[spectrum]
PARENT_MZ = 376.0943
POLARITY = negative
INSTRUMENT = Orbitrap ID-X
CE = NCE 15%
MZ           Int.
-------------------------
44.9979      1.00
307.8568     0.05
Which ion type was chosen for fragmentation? [M+HCOO]-
Candidate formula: C14H16F3N3OS
Write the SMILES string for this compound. Cn1cc(-c2ccc(CCNC(=O)CCC(F)(F)F)s2)cn1
